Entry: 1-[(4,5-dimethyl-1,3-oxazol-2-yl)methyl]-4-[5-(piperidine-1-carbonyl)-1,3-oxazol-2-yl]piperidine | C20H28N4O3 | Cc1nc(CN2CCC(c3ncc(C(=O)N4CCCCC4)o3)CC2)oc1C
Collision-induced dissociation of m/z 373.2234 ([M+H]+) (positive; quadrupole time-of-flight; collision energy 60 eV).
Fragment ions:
[96.081,100];
[233.129,56];
[148.040,38];
[110.061,36];
[94.066,24];
[165.103,15];
[154.087,15];
[137.108,15]
CCS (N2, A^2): 190.1
